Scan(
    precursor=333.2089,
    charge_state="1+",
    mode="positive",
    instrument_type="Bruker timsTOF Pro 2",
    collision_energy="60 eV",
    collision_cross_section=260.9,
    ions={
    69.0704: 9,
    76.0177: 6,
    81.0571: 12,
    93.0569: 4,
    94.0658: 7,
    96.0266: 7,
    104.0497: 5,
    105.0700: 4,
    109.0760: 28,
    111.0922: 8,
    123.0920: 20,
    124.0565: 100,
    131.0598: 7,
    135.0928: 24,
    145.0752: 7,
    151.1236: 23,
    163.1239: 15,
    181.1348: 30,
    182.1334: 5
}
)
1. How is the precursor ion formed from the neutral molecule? [M+H]+
2. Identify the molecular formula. C18H25FN4O
3. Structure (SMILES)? Cc1nn(C)c(C)c1C1OCCC1CNC(C)c1ccc(F)cn1
